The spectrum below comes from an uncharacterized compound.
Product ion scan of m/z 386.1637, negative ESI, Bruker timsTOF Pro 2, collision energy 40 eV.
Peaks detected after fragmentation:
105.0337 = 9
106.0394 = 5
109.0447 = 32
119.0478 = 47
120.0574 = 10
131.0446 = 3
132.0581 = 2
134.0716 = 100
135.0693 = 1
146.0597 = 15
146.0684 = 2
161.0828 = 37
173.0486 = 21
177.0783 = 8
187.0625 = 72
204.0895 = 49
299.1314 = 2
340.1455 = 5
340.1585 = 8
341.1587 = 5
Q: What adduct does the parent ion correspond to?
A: [M+HCOO]-
Q: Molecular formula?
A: C18H20FN5O
Q: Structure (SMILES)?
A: Cc1cc(F)ccc1C(C)NC(=O)c1cn(C)nc1-c1cnn(C)c1
